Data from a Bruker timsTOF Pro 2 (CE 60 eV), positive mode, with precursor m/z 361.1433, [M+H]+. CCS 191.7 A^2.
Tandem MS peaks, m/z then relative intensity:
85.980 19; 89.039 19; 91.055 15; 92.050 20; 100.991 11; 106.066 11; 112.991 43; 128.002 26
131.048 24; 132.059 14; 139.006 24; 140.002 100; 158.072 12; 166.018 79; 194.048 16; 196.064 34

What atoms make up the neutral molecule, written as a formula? C18H21ClN4O2. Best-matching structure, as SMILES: c1nc(N2CCCCC2)nc(C(=O)Nc2cccc(COC)c2)c1Cl. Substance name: 5-chloro-N-[3-(methoxymethyl)phenyl]-2-(piperidin-1-yl)pyrimidine-4-carboxamide.
